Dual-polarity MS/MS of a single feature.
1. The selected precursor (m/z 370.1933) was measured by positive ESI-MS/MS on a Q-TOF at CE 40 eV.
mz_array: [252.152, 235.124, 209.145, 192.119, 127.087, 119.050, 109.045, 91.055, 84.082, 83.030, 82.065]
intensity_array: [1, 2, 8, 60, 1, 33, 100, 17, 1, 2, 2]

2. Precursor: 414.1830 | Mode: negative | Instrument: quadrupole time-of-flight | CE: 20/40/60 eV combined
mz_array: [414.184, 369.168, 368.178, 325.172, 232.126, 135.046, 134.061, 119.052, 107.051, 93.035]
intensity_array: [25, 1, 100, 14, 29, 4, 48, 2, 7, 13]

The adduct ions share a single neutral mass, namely 369.1860 from 370.1933 as [M+H]+; 369.1848 from 414.1830 as [M+HCOO]-.
FORMULA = C21H24FN3O2
FRAGMENTS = from the [M+H]+ precursor, 209.145 C12H18FN2+, 192.119 C12H15FN+, 109.045 C7H6F+, 91.055 C7H7+
SMILES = O=C(NC1CCN(Cc2ccc(F)cc2)CC1)NC1COc2ccccc21
